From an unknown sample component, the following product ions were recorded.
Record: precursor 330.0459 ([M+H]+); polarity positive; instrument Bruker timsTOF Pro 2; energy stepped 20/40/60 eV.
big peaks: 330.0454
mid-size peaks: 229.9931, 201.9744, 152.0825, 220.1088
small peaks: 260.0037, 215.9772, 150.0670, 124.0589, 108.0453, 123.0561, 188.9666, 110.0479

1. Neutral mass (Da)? 329.0375
2. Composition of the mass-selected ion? C12H17BrN3O3+
3. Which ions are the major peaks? 229.9931 C7H9BrN3O+; 220.1088 C11H14N3O2+; 152.0825 C7H10N3O+
4. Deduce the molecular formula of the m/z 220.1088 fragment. C11H14N3O2+
5. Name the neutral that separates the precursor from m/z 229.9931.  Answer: C5H8O2
6. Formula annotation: C12H16BrN3O3
7. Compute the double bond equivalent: 6
8. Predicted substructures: aniline nitrogen; morpholine; aryl bromide
9. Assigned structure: Cn1ncc(N2CCOC3(CCOC3)C2)c(Br)c1=O
10. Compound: 4-bromo-5-{2,6-dioxa-9-azaspiro[4.5]decan-9-yl}-2-methyl-2,3-dihydropyridazin-3-one
